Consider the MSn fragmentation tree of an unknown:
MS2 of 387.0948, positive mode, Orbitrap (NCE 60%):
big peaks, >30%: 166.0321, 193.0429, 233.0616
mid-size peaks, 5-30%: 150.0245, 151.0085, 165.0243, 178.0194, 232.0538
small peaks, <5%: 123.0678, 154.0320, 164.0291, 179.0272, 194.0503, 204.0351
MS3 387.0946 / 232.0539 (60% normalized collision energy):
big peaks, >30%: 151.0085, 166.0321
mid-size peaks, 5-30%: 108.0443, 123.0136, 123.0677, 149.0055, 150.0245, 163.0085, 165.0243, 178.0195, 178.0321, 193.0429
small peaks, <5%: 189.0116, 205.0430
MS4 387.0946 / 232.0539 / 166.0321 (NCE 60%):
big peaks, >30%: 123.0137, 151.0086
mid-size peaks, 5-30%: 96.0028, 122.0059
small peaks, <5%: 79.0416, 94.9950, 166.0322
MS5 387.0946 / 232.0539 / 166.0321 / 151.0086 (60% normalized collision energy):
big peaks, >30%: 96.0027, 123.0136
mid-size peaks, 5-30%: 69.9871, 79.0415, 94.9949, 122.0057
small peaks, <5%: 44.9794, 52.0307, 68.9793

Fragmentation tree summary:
C18H19N4O2S2+, minus C7H9NOS gives C11H10N3OS+, minus C3H2N2 gives C8H8NOS+, minus CH3 gives C7H5NOS+
Adduct: [M+H]+
Formula: C18H18N4O2S2
Name: 7-methoxy-3-[2-(7-methoxy-2H-1,4-benzothiazin-3-yl)hydrazino]-2H-1,4-benzothiazine
Smiles: COc1ccc2c(c1)SCC(NNC1=Nc3ccc(OC)cc3SC1)=N2
